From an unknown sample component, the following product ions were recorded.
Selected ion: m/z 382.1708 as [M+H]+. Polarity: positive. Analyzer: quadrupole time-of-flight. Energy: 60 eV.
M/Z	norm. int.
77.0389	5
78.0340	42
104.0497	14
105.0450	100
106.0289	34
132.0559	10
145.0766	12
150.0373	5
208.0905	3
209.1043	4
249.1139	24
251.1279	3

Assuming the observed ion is [M+H]+, M is 382.1708 - 1.0073 = 381.1635 Da.
Only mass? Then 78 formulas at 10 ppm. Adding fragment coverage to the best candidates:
C17H24FN5O2S +0.1 ppm, 91%
C20H23N5OS +3.1 ppm, 97%
C12H19F4N9O -3.5 ppm, 94%
C15H29FN3O3PS -4.2 ppm, 91%
The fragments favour C20H23N5OS (+3.1 ppm; RDBE 12).
Explaining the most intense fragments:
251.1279 C15H15N4+, loss of C5H9NOS
249.1139 C15H13N4+, loss of C5H11NOS
78.0340 C5H4N+, loss of C15H20N4OS
77.0389 C6H5+, loss of C14H19N5OS; phenyl
Proposed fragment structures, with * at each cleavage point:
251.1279 *c1nnc(-c2cccnc2)n1-c1ccc(C)cc1C
249.1139 *c1nnc(-c2cccnc2)n1-c1ccc(C)cc1C
78.0340 *c1cccnc1
So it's Cc1ccc(-n2c(SCC(=O)NC(C)C)nnc2-c2cccnc2)c(C)c1, which fits C20H23N5OS.
